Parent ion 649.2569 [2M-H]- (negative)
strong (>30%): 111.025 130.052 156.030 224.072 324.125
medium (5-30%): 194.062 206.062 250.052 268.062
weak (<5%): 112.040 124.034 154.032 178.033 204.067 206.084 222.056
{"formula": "C16H20FNO5", "fragments": "324.125 C16H19FNO5-, 156.030 C6H6NO4-, 111.025 C6H4FO-", "smiles": "CC(C)(C)OC(=O)C1(NC(=O)c2ccc(O)c(F)c2)CCOC1", "instrument": "Bruker timsTOF Pro 2", "collision_energy": "60 eV", "ccs": "266.8"}
